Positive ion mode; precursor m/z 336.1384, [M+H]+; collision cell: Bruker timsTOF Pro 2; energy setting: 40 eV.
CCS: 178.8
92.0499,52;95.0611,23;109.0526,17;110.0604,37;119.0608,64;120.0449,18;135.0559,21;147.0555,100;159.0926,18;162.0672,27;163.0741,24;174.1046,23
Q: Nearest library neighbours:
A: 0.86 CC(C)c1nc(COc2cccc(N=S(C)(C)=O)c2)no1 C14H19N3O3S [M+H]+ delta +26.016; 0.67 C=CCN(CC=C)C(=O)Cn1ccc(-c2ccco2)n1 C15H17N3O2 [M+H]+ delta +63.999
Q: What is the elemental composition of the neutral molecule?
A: C16H21N3O3S
Q: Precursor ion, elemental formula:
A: C16H22N3O3S+
Q: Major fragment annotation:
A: 159.0926 C10H11N2+, 147.0555 C8H7N2O+, 110.0604 C6H8NO+, 109.0526 C6H7NO+, 95.0611 C5H7N2+
Q: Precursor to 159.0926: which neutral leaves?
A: C6H11NO3S
Q: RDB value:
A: 8
Q: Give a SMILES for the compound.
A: CC(C)c1nc(COc2cccc(N=S3(=O)CCCC3)c2)no1
Q: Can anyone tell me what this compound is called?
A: 1-[(3-{[5-(propan-2-yl)-1,2,4-oxadiazol-3-yl]methoxy}phenyl)imino]-1lambda6-thiolan-1-one
